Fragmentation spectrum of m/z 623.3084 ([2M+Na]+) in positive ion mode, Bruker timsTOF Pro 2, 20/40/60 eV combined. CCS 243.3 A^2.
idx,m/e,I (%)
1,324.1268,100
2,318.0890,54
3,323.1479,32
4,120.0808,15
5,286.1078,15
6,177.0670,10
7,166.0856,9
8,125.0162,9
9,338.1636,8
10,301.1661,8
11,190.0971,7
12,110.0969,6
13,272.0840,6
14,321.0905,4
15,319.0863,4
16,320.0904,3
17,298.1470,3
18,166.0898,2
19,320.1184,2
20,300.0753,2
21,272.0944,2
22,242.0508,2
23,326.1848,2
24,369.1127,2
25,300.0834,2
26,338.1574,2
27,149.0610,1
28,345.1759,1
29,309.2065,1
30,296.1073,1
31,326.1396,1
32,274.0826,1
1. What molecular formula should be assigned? C16H20N4O2
2. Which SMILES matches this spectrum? Cc1ccccc1-c1nc(CNC(=O)NC2CC(C)C2)no1
